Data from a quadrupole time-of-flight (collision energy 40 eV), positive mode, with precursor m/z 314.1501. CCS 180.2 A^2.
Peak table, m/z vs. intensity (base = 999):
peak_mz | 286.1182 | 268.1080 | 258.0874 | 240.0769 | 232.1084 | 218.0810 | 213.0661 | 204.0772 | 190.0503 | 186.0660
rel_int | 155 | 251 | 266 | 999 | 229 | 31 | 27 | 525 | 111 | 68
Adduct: [M+H]+
Fragments: 258.0874 C13H12N3O3+, 240.0769 C13H10N3O2+, 204.0772 C10H10N3O2+
Formula: C17H19N3O3
Rdbe: 10
Smiles: CCOC(=O)c1ccc(-n2ccnc2)c(NC(=O)C2CCC2)c1
